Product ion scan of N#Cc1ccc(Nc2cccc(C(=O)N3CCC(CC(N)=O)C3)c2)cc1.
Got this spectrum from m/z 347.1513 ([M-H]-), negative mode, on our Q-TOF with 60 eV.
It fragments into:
117.046		0.88 (C7H5N2-)
190.047		0.03
190.053		0.06 (C13H6N2-)
191.062		1.00 (C13H7N2-)
192.070		0.35 (C13H8N2-)
193.078		0.35 (C13H9N2-)
234.067		0.04 (C14H8N3O-)
246.067		0.03 (C15H8N3O-)
248.083		0.11 (C15H10N3O-)
260.084		0.04 (C16H10N3O-)
286.099		0.03 (C18H12N3O-)
302.131		0.09 (C19H16N3O-)
